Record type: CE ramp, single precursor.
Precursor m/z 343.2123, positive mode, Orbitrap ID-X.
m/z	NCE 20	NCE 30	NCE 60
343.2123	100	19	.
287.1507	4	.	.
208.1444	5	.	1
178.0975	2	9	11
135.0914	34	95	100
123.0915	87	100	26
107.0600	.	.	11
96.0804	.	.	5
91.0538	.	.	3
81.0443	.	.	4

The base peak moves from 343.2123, C19H27N4O2+, at the lowest energy to 135.0914, C8H11N2+, at the highest.
{"adduct": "[M+H]+", "formula": "C19H26N4O2", "smiles": "CCCCOc1ccc(NC(=O)NCc2cnn3c2CCCC3)cc1"}
